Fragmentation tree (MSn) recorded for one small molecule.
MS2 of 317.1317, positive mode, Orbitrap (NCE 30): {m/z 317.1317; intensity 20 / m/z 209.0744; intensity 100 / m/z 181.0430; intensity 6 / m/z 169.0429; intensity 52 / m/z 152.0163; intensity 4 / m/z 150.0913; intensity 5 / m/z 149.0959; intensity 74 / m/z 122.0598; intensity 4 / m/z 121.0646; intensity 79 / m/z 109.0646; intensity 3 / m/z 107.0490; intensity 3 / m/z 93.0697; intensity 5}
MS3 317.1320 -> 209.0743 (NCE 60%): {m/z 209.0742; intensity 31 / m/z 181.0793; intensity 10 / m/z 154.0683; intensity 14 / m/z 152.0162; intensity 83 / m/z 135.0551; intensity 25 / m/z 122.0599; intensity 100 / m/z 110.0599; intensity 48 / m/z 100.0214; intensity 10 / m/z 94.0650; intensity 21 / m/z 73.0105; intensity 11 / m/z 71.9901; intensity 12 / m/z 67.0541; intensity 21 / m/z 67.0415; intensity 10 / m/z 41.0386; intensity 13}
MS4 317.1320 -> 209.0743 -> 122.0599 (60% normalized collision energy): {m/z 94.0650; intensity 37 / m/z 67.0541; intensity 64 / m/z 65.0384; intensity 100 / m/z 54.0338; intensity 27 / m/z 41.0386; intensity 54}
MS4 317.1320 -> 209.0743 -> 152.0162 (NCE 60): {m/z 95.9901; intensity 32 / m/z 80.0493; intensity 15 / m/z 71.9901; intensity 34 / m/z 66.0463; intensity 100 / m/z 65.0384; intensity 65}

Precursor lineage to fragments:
C17H21N2O2S+ -(C7H8O)-> C10H13N2OS+ -(C3H7N)-> C7H6NOS+
adduct	[M+H]+
formula	C17H20N2O2S
smiles	Cc1ccc(OCCCSc2nc(=O)c3c([nH]2)CCC3)cc1
